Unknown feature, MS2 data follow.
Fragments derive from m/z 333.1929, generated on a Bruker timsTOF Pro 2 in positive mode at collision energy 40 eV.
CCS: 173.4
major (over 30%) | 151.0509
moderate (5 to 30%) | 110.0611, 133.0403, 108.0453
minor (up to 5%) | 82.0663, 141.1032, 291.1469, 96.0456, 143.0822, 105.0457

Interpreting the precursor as [M+H]+ gives M = 333.1929 - 1.0073, i.e. 332.1856 Da.
Within 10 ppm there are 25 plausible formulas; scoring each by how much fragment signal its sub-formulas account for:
C10H24N10OS +0.3 ppm, 93%
C14H25FN4O4 -1.1 ppm, 100%
C17H24N4O3 +2.4 ppm, 100%
C10H21FN10O2 +7.0 ppm, 100%
Tie-break: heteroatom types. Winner C17H24N4O3 (+2.4 ppm, RDBE 8); runner-up C14H25FN4O4 needs more element kinds.
Working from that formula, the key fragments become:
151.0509 C7H7N2O2+, loss of C10H18N2O
133.0403 C7H5N2O+, loss of C10H20N2O2
110.0611 C6H8NO+, loss of C11H17N3O2
108.0453 C6H6NO+, loss of C11H19N3O2
Pieces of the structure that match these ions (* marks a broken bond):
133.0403 *C(=O)NCc1ccc(*)nc1
110.0611 *Cc1c(C)noc1C
108.0453 *Cc1c(C)noc1C
Which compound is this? 3-[(3,5-dimethyl-1,2-oxazol-4-yl)methyl]-3-methyl-1-[(6-propoxypyridin-3-yl)methyl]urea, C17H24N4O3, SMILES CCCOc1ccc(CNC(=O)N(C)Cc2c(C)noc2C)cn1.
